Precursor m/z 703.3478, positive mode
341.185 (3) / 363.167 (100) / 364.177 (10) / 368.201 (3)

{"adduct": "[2M+Na]+", "formula": "C20H24N2O3", "precursor_ion": "C40H48N4NaO6+", "fragments": "363.167 C20H24N2NaO3+", "instrument": "Bruker timsTOF Pro 2", "collision_energy": "20 eV", "ccs": "261.7"}
